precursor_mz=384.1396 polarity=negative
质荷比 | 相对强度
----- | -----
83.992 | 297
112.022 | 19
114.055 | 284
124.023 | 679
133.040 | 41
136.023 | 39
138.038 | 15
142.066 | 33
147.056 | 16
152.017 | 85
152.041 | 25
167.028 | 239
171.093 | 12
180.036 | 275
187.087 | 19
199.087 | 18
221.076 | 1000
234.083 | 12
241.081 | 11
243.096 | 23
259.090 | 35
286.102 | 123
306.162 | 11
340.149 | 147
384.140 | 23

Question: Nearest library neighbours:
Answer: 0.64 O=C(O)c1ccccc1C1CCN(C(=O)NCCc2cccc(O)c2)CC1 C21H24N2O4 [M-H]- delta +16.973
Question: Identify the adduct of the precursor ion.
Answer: [M-H]-
Question: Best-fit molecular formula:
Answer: C20H23N3O3S
Question: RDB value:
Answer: 11
Question: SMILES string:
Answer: O=C(O)C1CCN(C(=O)C2CN(Cc3ccccc3)CC2c2nccs2)C1
Question: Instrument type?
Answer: Bruker timsTOF Pro 2
Question: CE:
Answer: 40 eV
Question: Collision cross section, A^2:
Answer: 197.7
